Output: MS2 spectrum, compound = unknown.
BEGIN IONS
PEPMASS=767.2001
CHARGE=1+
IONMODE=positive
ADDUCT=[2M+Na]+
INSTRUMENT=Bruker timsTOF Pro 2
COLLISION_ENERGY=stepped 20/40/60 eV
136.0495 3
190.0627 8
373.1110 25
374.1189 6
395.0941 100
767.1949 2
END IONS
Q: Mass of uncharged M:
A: 372.1045
Q: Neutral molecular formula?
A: C15H15F3N4O4
Q: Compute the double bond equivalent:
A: 9
Q: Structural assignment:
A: O=C(O)C1CN(C(=O)CCn2nc3ccccn3c2=O)CC1C(F)(F)F
